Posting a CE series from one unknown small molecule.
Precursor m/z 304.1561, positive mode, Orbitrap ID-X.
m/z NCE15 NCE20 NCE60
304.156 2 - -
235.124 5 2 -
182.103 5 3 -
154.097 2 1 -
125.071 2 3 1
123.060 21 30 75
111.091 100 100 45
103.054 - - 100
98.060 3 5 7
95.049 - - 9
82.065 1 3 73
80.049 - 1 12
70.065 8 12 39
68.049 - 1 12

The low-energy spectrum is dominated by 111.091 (C6H11N2+), the high-energy spectrum by 103.054 (C8H7+).
{"adduct": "[M+H]+", "formula": "C15H18FN5O", "smiles": "CC(NC(=O)C1CCNc2c1nnn2C)c1ccc(F)cc1"}
